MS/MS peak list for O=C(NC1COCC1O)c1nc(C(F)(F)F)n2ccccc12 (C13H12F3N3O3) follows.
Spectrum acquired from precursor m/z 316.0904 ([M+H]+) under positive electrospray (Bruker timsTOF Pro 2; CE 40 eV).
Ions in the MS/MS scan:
#m/z (Th)	intensity
185.0328	6.0
212.0439	2.6
213.0279	100.0
CCS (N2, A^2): 164.3
